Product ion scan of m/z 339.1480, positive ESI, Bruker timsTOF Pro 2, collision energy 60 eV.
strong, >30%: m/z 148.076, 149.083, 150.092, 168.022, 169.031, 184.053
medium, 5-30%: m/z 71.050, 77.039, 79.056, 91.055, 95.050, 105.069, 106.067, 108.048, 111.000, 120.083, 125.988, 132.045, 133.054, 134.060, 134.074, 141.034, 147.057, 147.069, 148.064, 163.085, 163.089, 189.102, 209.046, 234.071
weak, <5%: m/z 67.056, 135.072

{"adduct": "[M+H]+", "neutral_mass": "338.1397", "formula": "C17H23ClN2O3", "rdbe": "7", "groups": "carboxylic acid; methoxy; tertiary amine; aniline nitrogen; benzene ring; piperazine; aryl chloride", "smiles": "COc1ccc(Cl)c(N2CCN(CC3(CC(=O)O)CC3)CC2)c1"}
